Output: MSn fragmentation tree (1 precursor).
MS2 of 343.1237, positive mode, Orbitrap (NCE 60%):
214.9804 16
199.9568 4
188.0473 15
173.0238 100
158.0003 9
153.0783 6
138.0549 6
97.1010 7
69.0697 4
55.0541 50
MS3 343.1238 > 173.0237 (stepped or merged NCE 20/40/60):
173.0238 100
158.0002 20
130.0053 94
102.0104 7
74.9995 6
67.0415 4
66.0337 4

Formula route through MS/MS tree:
C16H24ClN2O2S+ -(C9H16NS)-> C7H8ClNO2+
Adduct: [M+H]+
Formula: C16H23ClN2O2S
Smiles: COc1cc(NC(=S)NC2CCCCCC2)c(OC)cc1Cl
